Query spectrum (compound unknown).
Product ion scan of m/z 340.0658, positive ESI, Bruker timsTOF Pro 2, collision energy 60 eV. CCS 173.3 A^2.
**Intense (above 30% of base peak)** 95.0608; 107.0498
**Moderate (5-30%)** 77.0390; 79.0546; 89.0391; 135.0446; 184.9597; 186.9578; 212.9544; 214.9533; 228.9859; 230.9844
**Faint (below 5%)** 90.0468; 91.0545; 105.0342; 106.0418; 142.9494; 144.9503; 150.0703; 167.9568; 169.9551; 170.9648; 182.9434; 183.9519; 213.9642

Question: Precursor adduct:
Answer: [M+H]+
Question: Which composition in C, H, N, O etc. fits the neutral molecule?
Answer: C14H18BrN3O2
Question: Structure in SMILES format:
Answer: COc1cc(Br)c(CNCc2cnn(C)c2)cc1OC
Question: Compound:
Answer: [(2-bromo-4,5-dimethoxyphenyl)methyl][(1-methyl-1H-pyrazol-4-yl)methyl]amine
